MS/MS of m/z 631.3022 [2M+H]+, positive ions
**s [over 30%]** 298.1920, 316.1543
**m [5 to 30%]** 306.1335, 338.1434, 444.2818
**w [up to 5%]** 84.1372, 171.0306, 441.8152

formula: C18H21NO4
precursor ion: C36H43N2O8+
fragments: 316.1543 C18H22NO4+
instrument: Bruker timsTOF Pro 2
collision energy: stepped 20/40/60 eV
ccs: 238.9
